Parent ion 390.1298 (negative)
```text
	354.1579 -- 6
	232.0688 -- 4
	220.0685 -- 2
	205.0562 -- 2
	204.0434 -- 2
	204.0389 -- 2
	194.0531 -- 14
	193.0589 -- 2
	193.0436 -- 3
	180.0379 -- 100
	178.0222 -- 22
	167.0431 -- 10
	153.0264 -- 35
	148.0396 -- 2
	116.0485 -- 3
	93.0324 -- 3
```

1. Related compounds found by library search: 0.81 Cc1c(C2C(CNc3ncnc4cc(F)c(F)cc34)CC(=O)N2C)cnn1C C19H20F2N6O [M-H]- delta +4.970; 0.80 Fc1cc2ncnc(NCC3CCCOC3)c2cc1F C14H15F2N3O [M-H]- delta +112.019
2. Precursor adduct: [M+Cl]-
3. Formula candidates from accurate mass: C19H19F2N5 (-1.3 ppm), C12H26ClN5O5 (-5.2 ppm), C21H22FNO3 (+5.7 ppm); 53 CHNOPSFCl formulas within 10 ppm
4. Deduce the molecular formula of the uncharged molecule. C19H19F2N5
5. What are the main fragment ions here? 232.0688 C12H8F2N3-, 194.0531 C9H6F2N3-, 180.0379 C8H4F2N3-, 178.0222 C8H2F2N3-, 167.0431 C8H5F2N2-
6. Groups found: tertiary amine, benzene ring, pyridine, pyrrolidine, pyrimidine, aryl fluoride
7. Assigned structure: c1c(F)c(F)cc2c(NCC3CCN(C)C3c3cccnc3)ncnc12
8. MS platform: Bruker timsTOF Pro 2
9. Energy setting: 60 eV
10. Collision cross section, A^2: 267.6
